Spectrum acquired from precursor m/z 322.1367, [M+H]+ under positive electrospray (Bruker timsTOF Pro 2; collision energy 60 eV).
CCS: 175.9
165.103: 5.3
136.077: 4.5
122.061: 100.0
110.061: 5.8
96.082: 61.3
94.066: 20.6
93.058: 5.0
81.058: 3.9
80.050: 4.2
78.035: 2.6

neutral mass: 321.1289
formula: C16H17F2N3O2
precursor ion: C16H18F2N3O2+
smiles: O=C(CN1CCC(c2ncco2)CC1)Nc1cc(F)cc(F)c1
